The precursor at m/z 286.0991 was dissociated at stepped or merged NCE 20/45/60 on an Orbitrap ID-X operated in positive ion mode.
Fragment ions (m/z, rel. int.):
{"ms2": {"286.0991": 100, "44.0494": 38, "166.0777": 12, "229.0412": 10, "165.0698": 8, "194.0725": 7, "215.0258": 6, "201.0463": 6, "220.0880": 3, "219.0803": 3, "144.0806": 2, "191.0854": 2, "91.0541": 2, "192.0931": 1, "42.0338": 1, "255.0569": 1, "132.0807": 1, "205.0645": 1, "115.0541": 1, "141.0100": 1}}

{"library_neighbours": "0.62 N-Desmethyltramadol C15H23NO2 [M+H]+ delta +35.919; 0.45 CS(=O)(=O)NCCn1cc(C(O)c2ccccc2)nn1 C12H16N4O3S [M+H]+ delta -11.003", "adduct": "[M+H]+", "formula": "C17H16ClNO", "rdbe": "10", "groups": "tertiary amine; benzene ring; pyrrolidine; aryl chloride", "name": "Asenapine", "smiles": "CN1CC2c3ccccc3Oc3ccc(Cl)cc3C2C1"}
